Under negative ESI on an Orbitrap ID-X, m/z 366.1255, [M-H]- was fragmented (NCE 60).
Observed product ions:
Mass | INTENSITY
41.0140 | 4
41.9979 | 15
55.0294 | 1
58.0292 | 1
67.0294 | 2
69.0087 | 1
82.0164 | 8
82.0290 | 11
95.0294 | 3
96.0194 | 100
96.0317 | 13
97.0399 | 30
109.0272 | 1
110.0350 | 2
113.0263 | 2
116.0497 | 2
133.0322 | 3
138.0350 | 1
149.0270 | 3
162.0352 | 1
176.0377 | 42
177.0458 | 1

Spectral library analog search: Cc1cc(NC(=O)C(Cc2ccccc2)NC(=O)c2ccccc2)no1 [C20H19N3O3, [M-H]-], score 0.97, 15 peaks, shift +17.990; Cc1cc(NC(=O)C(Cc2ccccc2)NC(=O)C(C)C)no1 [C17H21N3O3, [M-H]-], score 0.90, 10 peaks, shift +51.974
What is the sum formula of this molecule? C20H18FN3O3
Precursor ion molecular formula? C20H17FN3O3-
Top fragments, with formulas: 41.9979 CNO-
Structure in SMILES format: Cc1cc(NC(=O)C(Cc2ccccc2)NC(=O)c2ccc(F)cc2)no1
